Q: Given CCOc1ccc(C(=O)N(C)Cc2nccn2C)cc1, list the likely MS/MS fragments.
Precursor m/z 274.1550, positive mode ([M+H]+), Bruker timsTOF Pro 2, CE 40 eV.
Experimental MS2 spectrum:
strong (>30%): 121.029 [C7H5O2+]
medium (5-30%): 93.034 [C6H5O+] 95.061 [C5H7N2+] 149.060 [C9H9O2+]
CCS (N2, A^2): 168.3
